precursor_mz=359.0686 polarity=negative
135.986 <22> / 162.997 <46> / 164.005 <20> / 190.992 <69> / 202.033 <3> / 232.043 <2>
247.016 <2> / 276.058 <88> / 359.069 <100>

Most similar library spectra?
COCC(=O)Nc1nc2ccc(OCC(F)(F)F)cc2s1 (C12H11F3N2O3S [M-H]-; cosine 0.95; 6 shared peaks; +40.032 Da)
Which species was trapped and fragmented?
[M-H]-
Formula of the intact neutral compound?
C15H15F3N2O3S
Looking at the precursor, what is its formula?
C15H14F3N2O3S-
Can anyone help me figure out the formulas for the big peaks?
276.058 C13H12N2O3S-; 202.033 C11H8NOS-; 190.992 C8H3N2O2S-; 164.005 C7H4N2OS-; 162.997 C7H3N2OS-
Please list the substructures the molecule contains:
amide; benzene ring; thiazole; trifluoromethyl
Tentative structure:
C1(C(=O)Nc2nc3ccc(OCC(F)(F)F)cc3s2)CCOCC1
Name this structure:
N-[6-(2,2,2-trifluoroethoxy)-1,3-benzothiazol-2-yl]oxane-4-carboxamide
Instrument:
Bruker timsTOF Pro 2
CE:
20/40/60 eV combined
Collision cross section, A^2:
185.2
